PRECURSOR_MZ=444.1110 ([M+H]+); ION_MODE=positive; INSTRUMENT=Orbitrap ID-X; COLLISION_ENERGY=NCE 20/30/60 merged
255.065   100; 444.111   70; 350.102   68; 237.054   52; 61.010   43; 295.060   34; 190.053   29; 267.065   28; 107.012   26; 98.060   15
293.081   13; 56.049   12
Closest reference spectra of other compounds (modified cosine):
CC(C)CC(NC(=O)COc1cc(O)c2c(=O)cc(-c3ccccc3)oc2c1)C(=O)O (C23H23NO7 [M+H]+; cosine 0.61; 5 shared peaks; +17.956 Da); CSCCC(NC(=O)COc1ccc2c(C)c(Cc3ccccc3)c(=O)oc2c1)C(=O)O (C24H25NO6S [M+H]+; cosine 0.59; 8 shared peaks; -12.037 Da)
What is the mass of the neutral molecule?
443.1039
What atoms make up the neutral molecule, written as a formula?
C22H21NO7S
Which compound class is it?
Phenylpropanoids and polyketides / Flavonoids
2D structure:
CSCCC(NC(=O)COc1cc(O)c2c(=O)cc(-c3ccccc3)oc2c1)C(=O)O
